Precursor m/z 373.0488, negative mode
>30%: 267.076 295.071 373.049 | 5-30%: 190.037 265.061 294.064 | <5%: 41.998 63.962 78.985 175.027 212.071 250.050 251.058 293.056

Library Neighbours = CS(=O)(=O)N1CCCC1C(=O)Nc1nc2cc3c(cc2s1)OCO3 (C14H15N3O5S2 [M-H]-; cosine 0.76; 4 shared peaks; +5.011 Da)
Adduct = [M-H]-
Neutral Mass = 374.0573
Candidate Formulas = C11H17Cl2FN4O5 (+0.2 ppm), C16H9F3N6S (-0.2 ppm), C17H14N2O6S (-3.2 ppm), C18H10ClF3N4 (+3.9 ppm), C13H15F5N2OS2 (+4.0 ppm); 96 CHNOPSFCl formulas within 5 ppm
Formula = C17H14N2O6S
Name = Iguratimod
Smiles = CS(=O)(=O)Nc1cc2occ(NC=O)c(=O)c2cc1Oc1ccccc1
Instrument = Orbitrap ID-X
Collision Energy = merged NCE 20/30/60
